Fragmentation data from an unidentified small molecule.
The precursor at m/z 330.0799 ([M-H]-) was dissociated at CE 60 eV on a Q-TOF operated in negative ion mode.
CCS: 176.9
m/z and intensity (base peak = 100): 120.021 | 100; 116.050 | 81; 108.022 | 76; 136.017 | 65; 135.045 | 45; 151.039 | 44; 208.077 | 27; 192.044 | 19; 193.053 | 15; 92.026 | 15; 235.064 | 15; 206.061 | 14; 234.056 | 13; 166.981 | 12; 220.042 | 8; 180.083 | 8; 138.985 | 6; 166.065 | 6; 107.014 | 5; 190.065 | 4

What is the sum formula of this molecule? C17H17NO4S. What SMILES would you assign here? COc1cc(C)c(S(=O)(=O)Cc2ccc(C#N)cc2)cc1OC.
